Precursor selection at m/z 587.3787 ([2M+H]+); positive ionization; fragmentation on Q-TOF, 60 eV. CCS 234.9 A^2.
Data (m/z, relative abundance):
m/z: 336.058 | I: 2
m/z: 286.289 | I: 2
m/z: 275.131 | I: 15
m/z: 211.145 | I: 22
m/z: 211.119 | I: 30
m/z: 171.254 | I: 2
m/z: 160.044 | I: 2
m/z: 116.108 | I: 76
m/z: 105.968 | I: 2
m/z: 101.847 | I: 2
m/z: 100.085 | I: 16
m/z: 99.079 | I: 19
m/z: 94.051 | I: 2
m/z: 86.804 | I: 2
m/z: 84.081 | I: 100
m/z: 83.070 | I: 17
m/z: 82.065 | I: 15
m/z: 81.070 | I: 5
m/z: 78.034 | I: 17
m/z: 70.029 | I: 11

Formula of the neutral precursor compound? C14H23N5O2
State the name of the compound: N-[1-(oxolan-2-yl)ethyl]-1-(piperidin-4-yl)-1H-1,2,3-triazole-4-carboxamide
Resolved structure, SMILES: C1(C(C)NC(=O)c2cn(C3CCNCC3)nn2)CCCO1
